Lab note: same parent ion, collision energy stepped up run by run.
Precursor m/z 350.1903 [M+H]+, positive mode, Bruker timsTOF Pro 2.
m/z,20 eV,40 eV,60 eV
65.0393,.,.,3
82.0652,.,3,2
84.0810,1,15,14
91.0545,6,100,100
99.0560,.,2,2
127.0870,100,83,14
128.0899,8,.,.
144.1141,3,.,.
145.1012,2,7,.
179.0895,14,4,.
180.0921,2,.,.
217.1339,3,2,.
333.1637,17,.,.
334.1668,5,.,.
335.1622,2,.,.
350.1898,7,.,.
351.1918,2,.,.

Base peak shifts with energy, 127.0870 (C6H11N2O+) first, then 91.0545 (C7H7+) at the top of the ramp.
Annotate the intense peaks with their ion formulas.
333.1637 C18H25N2O2S+; 179.0895 C11H15S+; 127.0870 C6H11N2O+; 91.0545 C7H7+; 84.0810 C5H10N+
Composition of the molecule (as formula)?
C18H27N3O2S
Which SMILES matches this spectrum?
CC(C)C(SCc1ccccc1)C(=O)NC1CCN(C(N)=O)CC1
Which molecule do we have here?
4-[2-(benzylsulfanyl)-3-methylbutanamido]piperidine-1-carboxamide
